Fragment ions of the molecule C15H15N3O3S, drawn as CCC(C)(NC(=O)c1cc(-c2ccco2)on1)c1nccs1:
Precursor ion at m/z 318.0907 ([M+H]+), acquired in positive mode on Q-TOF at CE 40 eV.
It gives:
	140.053,"100.0"
	98.006,"23.1"
	125.030,"10.6"
	99.014,"7.0"
	112.022,"5.5"
	142.049,"5.0"
	162.019,"2.5"
	86.006,"2.1"
Ion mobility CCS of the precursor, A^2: 173.6
